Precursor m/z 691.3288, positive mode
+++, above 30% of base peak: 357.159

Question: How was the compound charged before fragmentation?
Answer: [2M+Na]+
Question: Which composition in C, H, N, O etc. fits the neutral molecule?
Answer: C18H23FN2O3
Question: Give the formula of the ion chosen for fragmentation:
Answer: C36H46F2N4NaO6+
Question: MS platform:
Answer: Bruker timsTOF Pro 2
Question: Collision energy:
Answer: 60 eV
Question: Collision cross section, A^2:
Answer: 254.5
